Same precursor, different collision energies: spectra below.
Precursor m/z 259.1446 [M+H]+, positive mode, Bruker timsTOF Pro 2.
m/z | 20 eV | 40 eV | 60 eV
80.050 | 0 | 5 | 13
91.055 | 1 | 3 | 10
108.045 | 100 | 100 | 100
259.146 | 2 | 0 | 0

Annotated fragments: 108.045 C6H6NO+, 80.050 C5H6N+. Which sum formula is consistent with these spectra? C15H18N2O2. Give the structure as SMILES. Cc1[nH]ccc1C(=O)NC(CO)Cc1ccccc1.
